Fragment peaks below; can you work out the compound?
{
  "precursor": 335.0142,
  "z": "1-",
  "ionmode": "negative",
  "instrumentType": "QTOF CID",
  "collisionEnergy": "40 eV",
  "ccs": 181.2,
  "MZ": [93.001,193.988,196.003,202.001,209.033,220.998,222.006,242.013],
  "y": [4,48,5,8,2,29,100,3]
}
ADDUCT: [M-H]-
FORMULA: C12H11F3N2O2S2
GROUPS: sulfonamide, benzene ring, thiazole, aryl fluoride
SMILES: CCS(=O)(=O)Nc1ncc(Cc2ccc(F)c(F)c2F)s1
